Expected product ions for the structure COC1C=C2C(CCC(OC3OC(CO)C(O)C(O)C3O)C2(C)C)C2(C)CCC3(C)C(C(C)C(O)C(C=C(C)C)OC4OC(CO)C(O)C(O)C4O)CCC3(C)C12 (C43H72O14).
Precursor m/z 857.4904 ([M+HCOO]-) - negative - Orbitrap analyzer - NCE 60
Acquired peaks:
59.0134 100 C2H3O2-
71.0134 49 C3H3O2-
73.0292 15 C3H5O2-
89.0241 19 C3H5O3-
101.0241 26 C4H5O3-
